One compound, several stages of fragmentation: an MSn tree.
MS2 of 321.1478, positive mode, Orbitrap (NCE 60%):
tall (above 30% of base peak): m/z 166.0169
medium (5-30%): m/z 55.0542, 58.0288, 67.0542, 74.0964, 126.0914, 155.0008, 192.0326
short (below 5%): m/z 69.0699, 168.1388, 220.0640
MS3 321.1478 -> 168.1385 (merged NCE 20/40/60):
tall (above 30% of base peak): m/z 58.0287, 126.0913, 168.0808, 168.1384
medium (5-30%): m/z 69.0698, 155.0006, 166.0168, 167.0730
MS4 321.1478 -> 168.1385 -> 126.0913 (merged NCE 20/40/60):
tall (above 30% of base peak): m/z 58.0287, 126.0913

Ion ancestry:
C16H22ClN4O+ -(C6H4ClN3)-> C10H18NO+ -(C3H6)-> C7H12NO+
Question: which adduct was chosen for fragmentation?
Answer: [M+H]+
Question: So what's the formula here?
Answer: C16H21ClN4O
Question: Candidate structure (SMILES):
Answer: CC(C)N(C)C(=O)C1CCN(c2ncc(C#N)cc2Cl)CC1
